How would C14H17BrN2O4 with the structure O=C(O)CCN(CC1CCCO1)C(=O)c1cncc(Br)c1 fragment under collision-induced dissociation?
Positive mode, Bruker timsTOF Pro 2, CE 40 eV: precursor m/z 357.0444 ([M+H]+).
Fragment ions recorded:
96.0816 = 85
112.0760 = 51
114.0916 = 70
155.9453 = 587
183.9399 = 1000
185.9555 = 84
212.9679 = 57
297.0252 = 54
Collision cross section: 174.7
